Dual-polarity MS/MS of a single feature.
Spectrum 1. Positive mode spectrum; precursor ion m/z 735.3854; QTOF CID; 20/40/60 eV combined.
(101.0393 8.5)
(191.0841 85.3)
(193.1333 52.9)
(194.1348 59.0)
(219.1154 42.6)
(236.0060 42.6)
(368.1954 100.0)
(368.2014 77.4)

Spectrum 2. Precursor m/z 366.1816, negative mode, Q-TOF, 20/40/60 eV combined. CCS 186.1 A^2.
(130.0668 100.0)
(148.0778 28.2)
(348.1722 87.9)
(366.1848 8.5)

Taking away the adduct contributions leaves 367.1891 from 735.3854 as [2M+H]+, 367.1889 from 366.1816 as [M-H]-.
1. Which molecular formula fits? C21H25N3O3
2. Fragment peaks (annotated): from the [2M+H]+ precursor, 368.1954 C21H26N3O3+; 193.1333 C11H17N2O+; 101.0393 C8H5+
3. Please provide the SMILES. C(CNC(=O)NC1c2ccccc2CC1O)c1cccc(C(=O)N(C)C)c1
